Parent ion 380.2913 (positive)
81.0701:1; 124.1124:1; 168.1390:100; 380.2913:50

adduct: [M+H]+
neutral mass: 379.2835
candidate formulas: C21H37N3O3 (+1.4 ppm), C20H42ClNO3 (-3.4 ppm), C19H34FN7 (-5.1 ppm), C21H37F4N (-5.8 ppm), C26H37NO (-9.2 ppm); 19 CHNOPSFCl formulas within 10 ppm
formula: C21H37N3O3
precursor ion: C21H38N3O3+
fragments: 168.1390 C10H18NO+
smiles: CC(C)N(C)C(=O)C1CCN(C(=O)CN2CCC3(CCOCC3)CC2)CC1
name: N-methyl-1-(2-{3-oxa-9-azaspiro[5.5]undecan-9-yl}acetyl)-N-(propan-2-yl)piperidine-4-carboxamide
instrument: Bruker timsTOF Pro 2
collision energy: stepped 20/40/60 eV
ccs: 196.6
